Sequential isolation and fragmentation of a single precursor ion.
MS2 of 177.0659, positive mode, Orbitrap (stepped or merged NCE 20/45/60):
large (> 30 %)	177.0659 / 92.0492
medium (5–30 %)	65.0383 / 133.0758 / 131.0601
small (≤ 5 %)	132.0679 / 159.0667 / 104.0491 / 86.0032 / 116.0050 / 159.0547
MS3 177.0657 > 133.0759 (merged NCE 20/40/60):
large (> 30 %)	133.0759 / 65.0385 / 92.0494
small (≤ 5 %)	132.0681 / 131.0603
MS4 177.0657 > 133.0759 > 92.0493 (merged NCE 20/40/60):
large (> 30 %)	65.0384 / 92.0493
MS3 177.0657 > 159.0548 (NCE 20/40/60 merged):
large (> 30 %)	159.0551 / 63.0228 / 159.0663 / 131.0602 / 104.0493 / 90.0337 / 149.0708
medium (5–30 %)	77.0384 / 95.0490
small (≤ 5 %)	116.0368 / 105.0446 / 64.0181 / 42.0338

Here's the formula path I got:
C9H9N2O2+ -(CO2)-> C8H9N2+ -(C2H3N)-> C6H6N+
C9H9N2O2+ -(H2O)-> C9H7N2O+
Adduct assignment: [M+H]+. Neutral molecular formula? C9H8N2O2. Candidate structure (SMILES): Cc1nc2ccc(C(=O)O)cc2[nH]1.
